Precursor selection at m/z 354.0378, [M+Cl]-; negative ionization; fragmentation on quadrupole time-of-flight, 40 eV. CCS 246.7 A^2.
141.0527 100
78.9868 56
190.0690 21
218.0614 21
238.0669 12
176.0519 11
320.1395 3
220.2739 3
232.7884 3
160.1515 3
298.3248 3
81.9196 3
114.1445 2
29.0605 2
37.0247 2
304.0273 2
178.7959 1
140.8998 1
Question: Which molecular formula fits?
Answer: C13H15F2NO4S
Question: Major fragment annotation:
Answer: 238.0669 C12H10F2NO2-, 218.0614 C12H9FNO2-, 176.0519 C10H7FNO-, 141.0527 C8H7F2-, 78.9868 CH3O2S-
Question: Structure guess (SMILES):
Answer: Cc1cc(F)c(CC(=O)NC2CS(=O)(=O)CC2O)cc1F
